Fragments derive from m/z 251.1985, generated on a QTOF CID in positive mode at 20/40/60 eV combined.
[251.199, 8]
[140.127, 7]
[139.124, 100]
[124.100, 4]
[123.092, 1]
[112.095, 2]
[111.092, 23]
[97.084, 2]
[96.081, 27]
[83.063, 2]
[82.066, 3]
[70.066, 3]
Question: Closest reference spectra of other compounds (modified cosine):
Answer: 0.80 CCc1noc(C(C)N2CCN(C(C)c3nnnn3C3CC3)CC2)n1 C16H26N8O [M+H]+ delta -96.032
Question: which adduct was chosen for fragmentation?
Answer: [M+H]+
Question: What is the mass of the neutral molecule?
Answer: 250.1906
Question: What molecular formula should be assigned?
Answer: C12H22N6
Question: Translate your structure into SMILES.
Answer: C12CCCN1CCN(Cc1nnnn1CCC)C2
